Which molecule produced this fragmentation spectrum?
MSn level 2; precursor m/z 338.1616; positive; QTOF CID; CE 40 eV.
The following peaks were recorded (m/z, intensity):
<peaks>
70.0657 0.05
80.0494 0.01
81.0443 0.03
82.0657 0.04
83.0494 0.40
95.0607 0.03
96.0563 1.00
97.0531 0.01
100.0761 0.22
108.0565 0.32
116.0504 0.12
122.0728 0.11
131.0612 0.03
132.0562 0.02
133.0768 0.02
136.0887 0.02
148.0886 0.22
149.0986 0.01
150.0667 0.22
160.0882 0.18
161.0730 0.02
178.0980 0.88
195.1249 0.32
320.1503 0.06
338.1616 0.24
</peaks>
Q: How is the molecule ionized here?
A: [M+H]+
Q: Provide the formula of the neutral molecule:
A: C18H19N5O2
Q: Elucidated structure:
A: N#Cc1cccc(CC(=O)NC2CCOCC2Nc2ccncn2)c1
Q: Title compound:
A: 2-(3-cyanophenyl)-N-[(3S,4S)-3-[(pyrimidin-4-yl)amino]oxan-4-yl]acetamide
